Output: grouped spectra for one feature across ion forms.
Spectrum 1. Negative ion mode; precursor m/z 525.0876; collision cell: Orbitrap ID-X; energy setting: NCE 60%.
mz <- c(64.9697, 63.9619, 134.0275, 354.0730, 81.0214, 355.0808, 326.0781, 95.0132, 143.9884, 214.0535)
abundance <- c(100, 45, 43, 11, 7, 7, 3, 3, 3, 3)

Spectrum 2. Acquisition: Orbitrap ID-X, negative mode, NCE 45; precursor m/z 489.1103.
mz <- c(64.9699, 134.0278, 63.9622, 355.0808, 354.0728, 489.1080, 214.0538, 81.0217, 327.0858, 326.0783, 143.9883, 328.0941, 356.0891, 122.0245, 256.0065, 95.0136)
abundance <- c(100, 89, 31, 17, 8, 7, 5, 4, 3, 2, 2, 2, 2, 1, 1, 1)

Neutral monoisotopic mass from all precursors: 490.1182 from 525.0876 as [M+Cl]-, 490.1176 from 489.1103 as [M-H]-.
1. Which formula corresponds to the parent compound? C24H21F3N2O4S
2. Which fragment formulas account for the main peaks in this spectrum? from the [M+Cl]- precursor, 134.0275 C4H8NO2S-, 64.9697 HO2S-, 63.9619 O2S-
3. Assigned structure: O=C(Cn1cc(S(=O)(=O)N2CCCC2)ccc1=O)c1ccc(-c2cccc(C(F)(F)F)c2)cc1
4. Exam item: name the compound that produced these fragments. TBOPP
